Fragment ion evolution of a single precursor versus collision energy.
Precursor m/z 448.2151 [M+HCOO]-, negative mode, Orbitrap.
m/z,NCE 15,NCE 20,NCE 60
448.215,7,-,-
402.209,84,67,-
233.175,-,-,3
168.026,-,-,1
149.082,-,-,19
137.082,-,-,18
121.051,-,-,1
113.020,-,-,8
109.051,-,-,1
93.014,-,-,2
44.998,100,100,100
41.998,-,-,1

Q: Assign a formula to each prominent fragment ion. 402.209 C21H26F2N5O-. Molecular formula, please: C21H27F2N5O. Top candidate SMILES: N(Cc1cc(F)cc(F)c1)C(=O)CCC1CCCN(c2cc(NCC)ncn2)C1.
